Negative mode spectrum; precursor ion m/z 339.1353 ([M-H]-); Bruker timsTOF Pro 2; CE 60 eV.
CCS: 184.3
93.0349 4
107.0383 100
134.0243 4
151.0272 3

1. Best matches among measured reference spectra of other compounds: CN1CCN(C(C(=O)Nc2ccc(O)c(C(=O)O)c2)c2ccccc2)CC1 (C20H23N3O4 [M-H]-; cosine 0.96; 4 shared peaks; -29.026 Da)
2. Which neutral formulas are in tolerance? C19H26ClFS (-0.6 ppm), C19H20N2O4 (+0.8 ppm), C11H21F5N2O4 (+1.3 ppm), C13H29N2O2PS2 (+5.2 ppm), C12H17FN8O3 (+5.3 ppm); 64 CHNOPSFCl formulas within 10 ppm
3. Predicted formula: C19H20N2O4
4. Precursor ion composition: C19H19N2O4-
5. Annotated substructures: carboxylic acid, amide, phenol, tertiary amine, benzene ring, pyrrolidine
6. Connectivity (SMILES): O=C(O)c1cc(NC(=O)C(c2ccccc2)N2CCCC2)ccc1O
